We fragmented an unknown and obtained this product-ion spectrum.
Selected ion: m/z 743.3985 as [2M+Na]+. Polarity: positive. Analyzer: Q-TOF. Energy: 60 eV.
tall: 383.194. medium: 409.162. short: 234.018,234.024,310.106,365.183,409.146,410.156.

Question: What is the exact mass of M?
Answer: 360.2049
Question: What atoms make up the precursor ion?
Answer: C40H56N4NaO8+
Question: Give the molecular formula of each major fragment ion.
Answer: 383.194 C20H28N2NaO4+, 365.183 C20H26N2NaO3+, 310.106 C16H17NNaO4+
Question: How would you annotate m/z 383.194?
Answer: C20H28N2NaO4+
Question: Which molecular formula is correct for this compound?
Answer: C20H28N2O4
Question: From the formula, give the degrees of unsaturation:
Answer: 8
Question: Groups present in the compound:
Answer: ester; amide; methoxy; benzene ring
Question: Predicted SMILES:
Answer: COC(=O)c1cccc(NC(=O)C2(CC(=O)NC(C)(C)C)CCCC2)c1
